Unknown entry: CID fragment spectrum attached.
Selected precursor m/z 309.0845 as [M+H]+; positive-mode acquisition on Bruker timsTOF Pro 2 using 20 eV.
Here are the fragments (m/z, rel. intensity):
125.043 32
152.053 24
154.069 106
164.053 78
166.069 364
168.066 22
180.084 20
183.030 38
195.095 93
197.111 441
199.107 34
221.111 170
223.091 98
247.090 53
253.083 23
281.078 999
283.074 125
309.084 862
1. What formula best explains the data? C13H16N4OS2
2. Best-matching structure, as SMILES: Cc1nc2c(s1)CCCC2CN(C)C(=O)c1csnn1
